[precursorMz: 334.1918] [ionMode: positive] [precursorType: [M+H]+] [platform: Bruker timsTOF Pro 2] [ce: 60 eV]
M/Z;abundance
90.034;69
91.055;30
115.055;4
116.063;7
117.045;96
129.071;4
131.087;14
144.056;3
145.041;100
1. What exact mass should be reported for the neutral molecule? 333.1841
2. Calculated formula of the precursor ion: C21H24N3O+
3. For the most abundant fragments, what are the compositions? 145.041 C8H5N2O+, 131.087 C10H11+, 129.071 C10H9+, 117.045 C7H5N2+, 116.063 C9H8+, 115.055 C9H7+, 91.055 C7H7+
4. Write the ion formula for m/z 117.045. C7H5N2+
5. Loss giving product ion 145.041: C13H19N
6. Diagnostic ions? 91.055 = benzyl/tropylium
7. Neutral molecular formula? C21H23N3O
8. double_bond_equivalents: 12
9. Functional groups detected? amide; benzene ring; pyrazole
10. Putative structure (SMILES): CCCN(C(=O)c1cccc2cn[nH]c12)C1CCc2ccccc2C1
